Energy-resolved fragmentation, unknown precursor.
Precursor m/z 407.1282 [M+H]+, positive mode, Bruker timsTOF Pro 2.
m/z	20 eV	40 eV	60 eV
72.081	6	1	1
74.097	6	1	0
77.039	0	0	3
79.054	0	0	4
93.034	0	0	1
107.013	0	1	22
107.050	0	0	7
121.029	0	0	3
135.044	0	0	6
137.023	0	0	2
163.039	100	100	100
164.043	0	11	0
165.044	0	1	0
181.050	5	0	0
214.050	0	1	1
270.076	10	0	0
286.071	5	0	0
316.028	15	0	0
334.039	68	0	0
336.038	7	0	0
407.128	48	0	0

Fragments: 334.039 C15H12NO6S+, 316.028 C15H10NO5S+, 163.039 C9H7O3+, 107.013 C6H3O2+
Formula: C19H22N2O6S
Name: N-[5-(diethylsulfamoyl)-2-hydroxyphenyl]-2,3-dihydro-1,4-benzodioxine-5-carboxamide
Smiles: CCN(CC)S(=O)(=O)c1ccc(O)c(NC(=O)c2cccc3c2OCCO3)c1
